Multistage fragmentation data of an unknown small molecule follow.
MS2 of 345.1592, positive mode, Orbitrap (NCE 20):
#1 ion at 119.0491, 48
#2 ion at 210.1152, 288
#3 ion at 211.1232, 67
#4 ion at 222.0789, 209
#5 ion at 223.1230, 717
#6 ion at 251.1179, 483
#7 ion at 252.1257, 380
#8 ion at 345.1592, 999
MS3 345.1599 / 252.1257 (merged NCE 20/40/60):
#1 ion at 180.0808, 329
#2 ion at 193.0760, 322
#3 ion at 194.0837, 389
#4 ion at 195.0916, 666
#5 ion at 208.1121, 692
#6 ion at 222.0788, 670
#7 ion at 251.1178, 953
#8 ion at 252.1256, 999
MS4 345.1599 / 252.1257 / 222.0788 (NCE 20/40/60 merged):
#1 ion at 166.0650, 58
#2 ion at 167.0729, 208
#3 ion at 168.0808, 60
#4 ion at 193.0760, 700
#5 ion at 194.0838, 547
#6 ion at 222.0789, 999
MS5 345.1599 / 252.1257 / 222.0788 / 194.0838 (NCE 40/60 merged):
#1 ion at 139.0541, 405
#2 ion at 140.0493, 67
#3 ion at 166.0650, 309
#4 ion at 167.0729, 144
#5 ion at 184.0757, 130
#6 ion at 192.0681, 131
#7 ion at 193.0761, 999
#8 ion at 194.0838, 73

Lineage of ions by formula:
C22H21N2O2+, minus C6H5O gives C16H16N2O+, minus C2H6 gives C14H10N2O+, minus CO gives C13H10N2+
Q: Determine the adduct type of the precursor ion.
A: [M+H]+
Q: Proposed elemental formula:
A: C22H20N2O2
Q: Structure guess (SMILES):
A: CCn1c2ccccc2c2cc(NC(=O)COc3ccccc3)ccc21
